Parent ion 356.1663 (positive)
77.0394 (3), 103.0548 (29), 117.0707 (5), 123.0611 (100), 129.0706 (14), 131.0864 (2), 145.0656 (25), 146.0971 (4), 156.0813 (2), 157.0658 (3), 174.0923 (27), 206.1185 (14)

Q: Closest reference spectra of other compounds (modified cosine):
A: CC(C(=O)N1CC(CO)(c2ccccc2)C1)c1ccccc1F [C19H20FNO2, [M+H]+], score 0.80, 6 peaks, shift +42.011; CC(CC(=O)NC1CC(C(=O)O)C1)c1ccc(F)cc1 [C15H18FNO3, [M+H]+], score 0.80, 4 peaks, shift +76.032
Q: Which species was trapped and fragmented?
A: [M+H]+
Q: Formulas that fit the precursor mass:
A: C12H24F2N5O3P (+1.5 ppm), C21H22FNO3 (+1.8 ppm), C11H26N5O6P (-8.6 ppm); 56 CHNOPSFCl formulas within 10 ppm
Q: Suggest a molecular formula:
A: C21H22FNO3
Q: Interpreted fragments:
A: 123.0611 C8H8F+
Q: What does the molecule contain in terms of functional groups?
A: ester; amide; methoxy; benzene ring; pyrrolidine; aryl fluoride
Q: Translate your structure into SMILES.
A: COC(=O)C1CN(C(=O)C(C)c2cccc(F)c2)CC1c1ccccc1
Q: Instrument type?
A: Bruker timsTOF Pro 2
Q: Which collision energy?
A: 40 eV
Q: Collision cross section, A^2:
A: 183.7
